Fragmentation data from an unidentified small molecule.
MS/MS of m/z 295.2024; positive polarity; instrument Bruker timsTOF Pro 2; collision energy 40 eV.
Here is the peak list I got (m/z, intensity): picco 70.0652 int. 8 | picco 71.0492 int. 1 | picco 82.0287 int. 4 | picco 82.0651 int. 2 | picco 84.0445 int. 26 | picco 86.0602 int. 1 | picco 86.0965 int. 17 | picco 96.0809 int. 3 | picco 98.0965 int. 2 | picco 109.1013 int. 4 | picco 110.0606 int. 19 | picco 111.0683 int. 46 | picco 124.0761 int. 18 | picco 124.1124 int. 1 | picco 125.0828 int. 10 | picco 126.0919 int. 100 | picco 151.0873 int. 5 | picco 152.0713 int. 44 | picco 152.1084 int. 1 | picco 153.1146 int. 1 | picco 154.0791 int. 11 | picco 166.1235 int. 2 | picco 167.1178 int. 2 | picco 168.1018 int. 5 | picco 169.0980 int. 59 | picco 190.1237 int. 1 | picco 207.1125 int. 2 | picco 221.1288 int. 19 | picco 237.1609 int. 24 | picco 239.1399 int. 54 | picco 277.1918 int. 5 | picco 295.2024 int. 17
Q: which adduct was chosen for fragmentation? [M+H]+. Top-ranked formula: C16H26N2O3. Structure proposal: Cc1nc(C(C)C)oc1C(=O)NC1CC(C)(C)OC1(C)C.
